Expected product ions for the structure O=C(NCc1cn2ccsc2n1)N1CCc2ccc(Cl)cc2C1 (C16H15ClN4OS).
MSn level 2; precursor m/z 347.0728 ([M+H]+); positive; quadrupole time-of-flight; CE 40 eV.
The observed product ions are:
HIGH, 30-100%: 137.0176. MID, 5-30%: 180.0235. LOW, 0-5%: 111.0018, 168.0582, 176.0266, 194.0372.
CCS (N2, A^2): 184.6
